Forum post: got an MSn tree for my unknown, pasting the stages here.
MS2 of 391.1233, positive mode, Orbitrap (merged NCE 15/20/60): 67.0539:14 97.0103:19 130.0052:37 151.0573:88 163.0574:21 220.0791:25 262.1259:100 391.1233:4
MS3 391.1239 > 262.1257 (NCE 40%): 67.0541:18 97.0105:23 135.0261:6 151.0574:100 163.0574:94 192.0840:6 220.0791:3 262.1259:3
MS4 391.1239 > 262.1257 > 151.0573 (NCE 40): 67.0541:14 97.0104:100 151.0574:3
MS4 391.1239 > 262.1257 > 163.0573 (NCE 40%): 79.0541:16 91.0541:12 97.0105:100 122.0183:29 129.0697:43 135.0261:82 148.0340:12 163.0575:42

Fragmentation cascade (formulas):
C20H24ClN2O2S+ -(C5H4ClNO)-> C15H20NOS+ -(C6H9NO)-> C9H11S+
C20H24ClN2O2S+ -(C5H4ClNO)-> C15H20NOS+ -(C5H9NO)-> C10H11S+
Q: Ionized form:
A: [M+H]+
Q: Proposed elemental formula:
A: C20H23ClN2O2S
Q: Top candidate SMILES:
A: c1cncc(Cl)c1OC1CCN(C(=O)C2(c3cccs3)CCCC2)CC1
